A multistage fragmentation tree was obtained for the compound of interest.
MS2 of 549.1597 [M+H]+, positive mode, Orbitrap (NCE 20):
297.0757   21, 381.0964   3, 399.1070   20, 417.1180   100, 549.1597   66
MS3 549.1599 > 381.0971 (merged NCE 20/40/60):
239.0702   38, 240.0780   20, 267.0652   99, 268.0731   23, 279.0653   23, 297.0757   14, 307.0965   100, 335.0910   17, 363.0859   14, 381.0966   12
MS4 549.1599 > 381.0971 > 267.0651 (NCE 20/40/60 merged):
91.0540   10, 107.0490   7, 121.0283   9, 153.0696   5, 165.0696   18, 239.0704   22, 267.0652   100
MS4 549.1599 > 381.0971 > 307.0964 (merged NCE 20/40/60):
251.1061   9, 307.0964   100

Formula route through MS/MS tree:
C26H29O13+ -(C5H12O6)-> C21H17O7+ -(C5H6O3)-> C16H11O4+
1. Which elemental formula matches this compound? C26H28O13
2. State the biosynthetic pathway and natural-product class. Shikimates and Phenylpropanoids > Isoflavonoids > Isoflavones
3. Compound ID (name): Puerarin 6''-O-xyloside
4. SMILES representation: O=c1c(-c2ccc(O)cc2)coc2c(C3OC(COC4OCC(O)C(O)C4O)C(O)C(O)C3O)c(O)ccc12
